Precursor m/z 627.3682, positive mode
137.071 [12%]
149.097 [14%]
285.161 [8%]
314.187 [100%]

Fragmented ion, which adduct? [2M+H]+. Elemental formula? C18H23N3O2. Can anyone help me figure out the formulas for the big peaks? 314.187 C18H24N3O2+; 285.161 C17H21N2O2+; 149.097 C10H13O+; 137.071 C7H9N2O+. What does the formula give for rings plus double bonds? 9. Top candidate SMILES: CC(C)Oc1cccc(Cn2cnc3c(c2=O)CCNCC3)c1. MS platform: Bruker timsTOF Pro 2. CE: 40 eV. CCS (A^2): 238.5.
